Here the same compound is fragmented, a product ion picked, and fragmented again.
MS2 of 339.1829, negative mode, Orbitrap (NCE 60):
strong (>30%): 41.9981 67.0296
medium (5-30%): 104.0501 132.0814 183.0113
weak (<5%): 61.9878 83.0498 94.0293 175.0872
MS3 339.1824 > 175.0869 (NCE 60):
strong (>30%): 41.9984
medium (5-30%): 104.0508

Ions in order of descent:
C19H23N4O2- -(C9H12N2O)-> C10H11N2O-
Give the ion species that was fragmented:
[M-H]-
Molecular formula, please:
C19H24N4O2
Inferred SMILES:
O=C(NC1CC(Cn2cccn2)CC1O)c1ccc(C2CCC2)nc1
